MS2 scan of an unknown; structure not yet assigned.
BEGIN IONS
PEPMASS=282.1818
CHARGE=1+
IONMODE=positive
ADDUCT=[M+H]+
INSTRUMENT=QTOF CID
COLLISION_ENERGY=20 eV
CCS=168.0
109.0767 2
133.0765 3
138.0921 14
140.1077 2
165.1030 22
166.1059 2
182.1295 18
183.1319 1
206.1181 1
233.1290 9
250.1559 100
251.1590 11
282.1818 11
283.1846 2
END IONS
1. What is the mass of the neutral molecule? 281.1739
2. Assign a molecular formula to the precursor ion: C14H24N3O3+
3. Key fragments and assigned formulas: 250.1559 C13H20N3O2+, 233.1290 C13H17N2O2+, 182.1295 C9H16N3O+, 165.1030 C9H13N2O+, 138.0921 C8H12NO+, 133.0765 C8H9N2+
4. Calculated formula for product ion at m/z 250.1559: C13H20N3O2+
5. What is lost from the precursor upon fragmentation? CH4O (methanol) to 250.1559
6. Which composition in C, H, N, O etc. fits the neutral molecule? C14H23N3O3
7. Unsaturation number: 5
8. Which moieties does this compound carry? methoxy; tertiary amine; piperidine
9. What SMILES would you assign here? COC(CN1CCC(c2noc(C3CC3)n2)CC1)OC
10. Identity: 4-(5-cyclopropyl-1,2,4-oxadiazol-3-yl)-1-(2,2-dimethoxyethyl)piperidine
